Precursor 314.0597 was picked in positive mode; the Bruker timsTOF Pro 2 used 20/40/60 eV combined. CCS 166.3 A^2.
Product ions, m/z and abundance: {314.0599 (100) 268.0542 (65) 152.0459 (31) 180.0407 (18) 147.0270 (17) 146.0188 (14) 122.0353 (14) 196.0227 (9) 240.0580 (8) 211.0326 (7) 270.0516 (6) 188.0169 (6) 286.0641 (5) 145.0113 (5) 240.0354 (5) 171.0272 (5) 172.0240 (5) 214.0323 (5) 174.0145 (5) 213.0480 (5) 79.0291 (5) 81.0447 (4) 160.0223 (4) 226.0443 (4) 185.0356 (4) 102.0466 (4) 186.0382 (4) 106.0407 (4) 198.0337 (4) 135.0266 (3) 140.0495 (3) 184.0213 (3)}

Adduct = [M+H-CH3OH]+
Neutral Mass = 345.0783
Neutral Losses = CO (carbon monoxide) to 286.0641; CH2O2 (formic acid (or H2O + CO)) to 268.0542
Formula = C16H15N3O4S
Rdbe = 11
Smiles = s1c(C(=O)Nc2ccn(CC(=O)O)n2)c(COC)c2ccccc12
Name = 2-{3-[3-(methoxymethyl)-1-benzothiophene-2-amido]-1H-pyrazol-1-yl}acetic acid
